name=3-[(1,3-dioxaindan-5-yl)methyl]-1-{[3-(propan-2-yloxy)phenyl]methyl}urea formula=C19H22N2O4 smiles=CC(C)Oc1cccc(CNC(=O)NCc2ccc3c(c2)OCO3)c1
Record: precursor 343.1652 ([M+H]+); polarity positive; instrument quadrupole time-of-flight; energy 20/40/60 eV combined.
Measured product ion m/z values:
over 30% at m/z 135.0444.
5 to 30% at m/z 77.0382, 343.1658, 105.0336.
up to 5% at m/z 79.0539, 107.0492, 149.0963.
